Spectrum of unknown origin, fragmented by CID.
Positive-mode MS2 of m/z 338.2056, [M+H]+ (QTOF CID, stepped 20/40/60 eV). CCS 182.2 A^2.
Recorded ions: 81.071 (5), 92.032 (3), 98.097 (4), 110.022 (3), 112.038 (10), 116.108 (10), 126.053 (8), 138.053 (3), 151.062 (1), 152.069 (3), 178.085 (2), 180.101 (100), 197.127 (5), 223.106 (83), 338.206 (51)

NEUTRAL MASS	337.1977
PRECURSOR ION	C15H27F3N3O2+
FRAGMENTS	223.106 C9H14F3N2O+, 180.101 C8H13F3N+, 112.038 C3H5F3N+
FORMULA	C15H26F3N3O2
RDBE	3
GROUPS	alcohol; tertiary amine; urea; piperidine; trifluoromethyl
SMILES	N(C(=O)NCC1CCN(CC(F)(F)F)CC1)C1CCC(O)CC1
